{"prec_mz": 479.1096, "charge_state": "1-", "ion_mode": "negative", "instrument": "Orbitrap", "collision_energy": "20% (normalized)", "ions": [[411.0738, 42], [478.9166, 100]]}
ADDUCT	[M+Cl]-
FORMULA	C24H25FO5S
